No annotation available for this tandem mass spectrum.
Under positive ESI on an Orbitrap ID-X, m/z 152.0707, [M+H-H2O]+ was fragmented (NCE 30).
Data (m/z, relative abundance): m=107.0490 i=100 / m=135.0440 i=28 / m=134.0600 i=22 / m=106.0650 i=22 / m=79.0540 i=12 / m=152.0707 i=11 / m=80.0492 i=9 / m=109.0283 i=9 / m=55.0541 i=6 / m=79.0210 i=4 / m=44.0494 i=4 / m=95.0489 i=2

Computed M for [M+H-H2O]+: 152.0707 + 17.0033 = 169.0740
2 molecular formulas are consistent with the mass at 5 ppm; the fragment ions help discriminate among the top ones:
C8H11NO3 +0.6 ppm, 98%
In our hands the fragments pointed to C8H11NO3: +0.6 ppm, RDBE 4.
Key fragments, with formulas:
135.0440 C8H7O2+, loss of ammonia (H3N)
134.0600 C8H8NO+, loss of water (H2O)
109.0283 C6H5O2+, loss of C2H5N
107.0490 C7H7O+, loss of CH3NO
106.0650 C7H8N+, loss of CH2O2
79.0540 C6H7+, loss of C2H3NO2
44.0494 C2H6N+, loss of C6H4O2
Substructures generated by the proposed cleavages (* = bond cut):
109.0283 *c1ccc(O)c(O)c1
NP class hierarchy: Alkaloids > Tyrosine alkaloids > Phenylethylamines
Result: norepinephrine | C8H11NO3 | NCC(O)c1ccc(O)c(O)c1
